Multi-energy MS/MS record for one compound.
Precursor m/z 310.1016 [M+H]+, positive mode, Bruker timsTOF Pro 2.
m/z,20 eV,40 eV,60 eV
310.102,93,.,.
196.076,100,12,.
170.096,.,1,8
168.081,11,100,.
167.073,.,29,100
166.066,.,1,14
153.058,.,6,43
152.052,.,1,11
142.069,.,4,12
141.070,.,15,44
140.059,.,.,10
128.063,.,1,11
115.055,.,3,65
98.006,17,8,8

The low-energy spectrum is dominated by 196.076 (C13H10NO+), the high-energy spectrum by 167.073 (C12H9N+).
{"formula": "C17H15N3OS", "smiles": "Cc1ccc(-c2cncc(C(=O)NCc3cscn3)c2)cc1"}
